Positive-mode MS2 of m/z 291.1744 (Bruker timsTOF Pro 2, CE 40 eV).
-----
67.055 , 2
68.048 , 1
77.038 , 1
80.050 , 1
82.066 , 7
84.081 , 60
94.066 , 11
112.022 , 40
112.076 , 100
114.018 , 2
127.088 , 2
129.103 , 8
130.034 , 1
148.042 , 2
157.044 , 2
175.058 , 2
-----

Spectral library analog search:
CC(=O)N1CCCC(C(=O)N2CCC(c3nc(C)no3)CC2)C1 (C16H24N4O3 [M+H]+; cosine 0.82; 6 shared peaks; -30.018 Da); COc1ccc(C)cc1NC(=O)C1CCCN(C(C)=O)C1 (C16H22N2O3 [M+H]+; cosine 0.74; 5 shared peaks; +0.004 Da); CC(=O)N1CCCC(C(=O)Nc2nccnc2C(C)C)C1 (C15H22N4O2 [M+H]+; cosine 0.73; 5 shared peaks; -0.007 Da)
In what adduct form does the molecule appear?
[M+H]+
Neutral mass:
290.1664
Formula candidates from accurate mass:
C13H23F5O (+0.7 ppm), C13H26N2O3S (+2.4 ppm), C11H23FN6S (-6.1 ppm), C15H24F2O3 (-7.7 ppm); 13 CHNOPSFCl formulas within 10 ppm
Give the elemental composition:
C13H26N2O3S
Which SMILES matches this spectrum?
CC(C)C(C)(C)CS(=O)(=O)N1CCC(C(N)=O)CC1
